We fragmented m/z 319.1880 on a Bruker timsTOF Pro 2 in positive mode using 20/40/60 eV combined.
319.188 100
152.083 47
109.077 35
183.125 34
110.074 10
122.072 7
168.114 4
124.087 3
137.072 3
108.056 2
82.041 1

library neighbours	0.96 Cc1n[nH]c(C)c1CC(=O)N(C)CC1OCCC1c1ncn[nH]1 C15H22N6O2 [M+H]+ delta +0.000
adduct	[M+H]+
candidate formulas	C15H22N6O2 (+0.9 ppm), C14H26F4O3 (-3.4 ppm), C20H24F2O (+3.8 ppm), C14H26N2O6 (+5.1 ppm); 24 CHNOPSFCl formulas within 10 ppm
formula	C15H22N6O2
precursor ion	C15H23N6O2+
fragments	183.125 C8H15N4O+, 168.114 C8H14N3O+, 152.083 C7H10N3O+, 122.072 C6H8N3+, 109.077 C6H9N2+
name	2-(1,5-dimethyl-1H-pyrazol-4-yl)-N-methyl-N-{[(2S,3S)-3-(1H-1,2,4-triazol-5-yl)oxolan-2-yl]methyl}acetamide
smiles	Cc1c(CC(=O)N(C)CC2OCCC2c2ncn[nH]2)cnn1C
